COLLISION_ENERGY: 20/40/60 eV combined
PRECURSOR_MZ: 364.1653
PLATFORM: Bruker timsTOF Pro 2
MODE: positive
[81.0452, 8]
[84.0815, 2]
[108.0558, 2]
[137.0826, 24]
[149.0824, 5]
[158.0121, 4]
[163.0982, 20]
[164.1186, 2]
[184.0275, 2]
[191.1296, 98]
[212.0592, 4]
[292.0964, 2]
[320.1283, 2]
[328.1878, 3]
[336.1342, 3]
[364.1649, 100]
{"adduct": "[M+H]+", "formula": "C16H22ClN7O", "smiles": "CCOc1nc(NCC2CCCN2c2cc(NC)ncn2)ncc1Cl"}
